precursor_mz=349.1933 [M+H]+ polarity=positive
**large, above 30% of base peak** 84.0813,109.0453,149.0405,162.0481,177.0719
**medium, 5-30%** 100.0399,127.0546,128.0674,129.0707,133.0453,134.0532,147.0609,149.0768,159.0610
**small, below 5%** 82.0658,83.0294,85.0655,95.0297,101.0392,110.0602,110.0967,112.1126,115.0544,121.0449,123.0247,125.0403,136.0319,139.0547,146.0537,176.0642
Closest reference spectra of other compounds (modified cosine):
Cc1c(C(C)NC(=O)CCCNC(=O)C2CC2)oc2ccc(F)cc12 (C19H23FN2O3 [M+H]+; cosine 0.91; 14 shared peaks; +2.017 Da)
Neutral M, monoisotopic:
348.1849
Formula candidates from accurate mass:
C12H25FN8OS (+1.2 ppm), C19H25FN2O3 (+3.2 ppm), C15H24N8S (+4.5 ppm), C17H33O3PS (-8.0 ppm); 40 CHNOPSFCl formulas within 10 ppm
Molecular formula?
C19H25FN2O3
What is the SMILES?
CCOC1CCN(C(=O)NC(C)c2oc3ccc(F)cc3c2C)CC1
MS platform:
Bruker timsTOF Pro 2
Which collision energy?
60 eV
Collision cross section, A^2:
187.1
